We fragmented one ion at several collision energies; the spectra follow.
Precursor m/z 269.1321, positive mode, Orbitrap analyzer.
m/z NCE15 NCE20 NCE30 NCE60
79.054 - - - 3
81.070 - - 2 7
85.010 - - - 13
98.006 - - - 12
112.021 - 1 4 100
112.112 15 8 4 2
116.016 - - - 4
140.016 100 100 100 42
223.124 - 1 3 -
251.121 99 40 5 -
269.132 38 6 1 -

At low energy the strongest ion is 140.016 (C6H6NOS+), but at high energy 112.021 (C5H6NS+) outgrows it.
{"adduct": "[M+H]+", "fragments": "251.121 C13H19N2OS+, 140.016 C6H6NOS+, 112.112 C7H14N+, 112.021 C5H6NS+, 98.006 C4H4NS+", "formula": "C13H20N2O2S", "smiles": "CN(CC1(O)CCCC1)C(=O)CCc1cscn1"}
